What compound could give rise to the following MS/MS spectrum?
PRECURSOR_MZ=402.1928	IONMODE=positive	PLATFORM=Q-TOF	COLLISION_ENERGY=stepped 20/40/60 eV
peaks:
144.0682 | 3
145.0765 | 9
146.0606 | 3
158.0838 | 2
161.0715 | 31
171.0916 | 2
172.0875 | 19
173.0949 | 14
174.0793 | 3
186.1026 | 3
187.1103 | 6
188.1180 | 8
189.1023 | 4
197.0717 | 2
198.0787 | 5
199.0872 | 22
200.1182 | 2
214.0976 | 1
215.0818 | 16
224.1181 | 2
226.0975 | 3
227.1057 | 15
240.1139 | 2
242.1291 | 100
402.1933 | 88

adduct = [M+H]+
neutral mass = 401.1852
precursor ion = C23H24N5O2+
formula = C23H23N5O2
rdbe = 15
groups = amide, aniline nitrogen, benzene ring, pyridine, pyrimidine
name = N-[2-(dimethylamino)quinolin-6-yl]-3-(8-methyl-4-oxo-3,4-dihydroquinazolin-3-yl)propanamide
smiles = Cc1cccc2c(=O)n(CCC(=O)Nc3ccc4nc(N(C)C)ccc4c3)cnc12
